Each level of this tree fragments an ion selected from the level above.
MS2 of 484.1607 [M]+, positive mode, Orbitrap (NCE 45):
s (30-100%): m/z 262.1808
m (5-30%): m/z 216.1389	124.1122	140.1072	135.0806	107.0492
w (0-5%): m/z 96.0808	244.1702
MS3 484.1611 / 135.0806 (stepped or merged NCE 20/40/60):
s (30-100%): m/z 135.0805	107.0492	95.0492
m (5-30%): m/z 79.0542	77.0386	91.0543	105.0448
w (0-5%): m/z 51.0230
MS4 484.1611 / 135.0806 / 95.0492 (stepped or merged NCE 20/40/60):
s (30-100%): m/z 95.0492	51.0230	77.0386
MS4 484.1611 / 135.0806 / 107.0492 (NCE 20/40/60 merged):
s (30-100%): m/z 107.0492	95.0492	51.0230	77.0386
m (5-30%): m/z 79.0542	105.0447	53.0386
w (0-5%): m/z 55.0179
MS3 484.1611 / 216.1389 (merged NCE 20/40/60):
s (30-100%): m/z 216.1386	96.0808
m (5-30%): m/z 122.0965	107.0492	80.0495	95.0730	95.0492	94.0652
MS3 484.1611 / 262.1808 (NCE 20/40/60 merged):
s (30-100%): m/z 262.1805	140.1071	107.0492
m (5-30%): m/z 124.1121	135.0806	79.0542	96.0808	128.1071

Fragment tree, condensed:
C26H30NO4S2+, minus C17H19NO3S2 gives C9H11O+, minus C3H4 gives C6H7O+
C26H30NO4S2+, minus C17H19NO3S2 gives C9H11O+, minus C2H4 gives C7H7O+
C26H30NO4S2+, minus C12H12O3S2 gives C14H18NO+
C26H30NO4S2+, minus C10H6O2S2 gives C16H24NO2+
Formula: C26H30NO4S2+
Structural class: Organoheterocyclic compounds > Quinuclidines
Inferred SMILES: O=C(OC1C[N+]2(CCCOc3ccccc3)CCC1CC2)C(O)(c1cccs1)c1cccs1
Name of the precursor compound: Aclidinium
